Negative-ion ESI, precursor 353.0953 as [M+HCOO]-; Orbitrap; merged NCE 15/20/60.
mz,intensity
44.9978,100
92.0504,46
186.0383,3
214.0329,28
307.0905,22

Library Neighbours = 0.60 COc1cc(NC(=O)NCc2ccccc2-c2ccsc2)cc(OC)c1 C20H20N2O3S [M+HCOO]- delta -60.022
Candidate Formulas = C15H14F2N2O3 (-0.5 ppm), C7H16ClF3N6O2 (-1.4 ppm), C10H14F6N2O2 (+3.7 ppm), C18H16N2OS (-4.0 ppm); 29 CHNOPSFCl formulas within 5 ppm
Formula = C18H16N2OS
Groups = urea, benzene ring, thiophene
Smiles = O=C(NCc1ccccc1-c1ccsc1)Nc1ccccc1
